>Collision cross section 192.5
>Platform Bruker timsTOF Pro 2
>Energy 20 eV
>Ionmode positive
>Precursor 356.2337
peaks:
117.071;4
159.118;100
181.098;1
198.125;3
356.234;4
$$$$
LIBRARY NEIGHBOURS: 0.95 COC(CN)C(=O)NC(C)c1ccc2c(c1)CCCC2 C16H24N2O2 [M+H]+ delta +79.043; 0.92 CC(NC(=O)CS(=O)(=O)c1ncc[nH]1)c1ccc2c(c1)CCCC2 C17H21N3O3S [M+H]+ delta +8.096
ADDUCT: [M+H]+
NEUTRAL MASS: 355.2260
CANDIDATE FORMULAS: C21H29N3O2 (+1.3 ppm), C18H33ClF3N (+3.0 ppm), C14H26FN9O (+5.6 ppm); 30 CHNOPSFCl formulas within 10 ppm
FORMULA: C21H29N3O2
PRECURSOR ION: C21H30N3O2+
FRAGMENTS: 198.125 C9H16N3O2+, 159.118 C12H15+, 117.071 C9H9+
GROUPS: amide, benzene ring
SMILES: CC(C)c1noc(CCCC(=O)NC2c3ccccc3CCC2(C)C)n1
